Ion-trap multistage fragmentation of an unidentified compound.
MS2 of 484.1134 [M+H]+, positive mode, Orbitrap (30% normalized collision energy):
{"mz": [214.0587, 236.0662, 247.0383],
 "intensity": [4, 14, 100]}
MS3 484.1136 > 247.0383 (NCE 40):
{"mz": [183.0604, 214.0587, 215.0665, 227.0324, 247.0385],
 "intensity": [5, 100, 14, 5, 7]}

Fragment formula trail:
C24H20F2N3O4S+ -(C10H11N3O4)-> C14H9F2S+
1. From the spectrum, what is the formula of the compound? C24H19F2N3O4S
2. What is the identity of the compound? Baloxavir
3. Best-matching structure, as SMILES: O=C1c2c(O)c(=O)ccn2N(C2c3ccccc3SCc3c2ccc(F)c3F)C2COCCN12
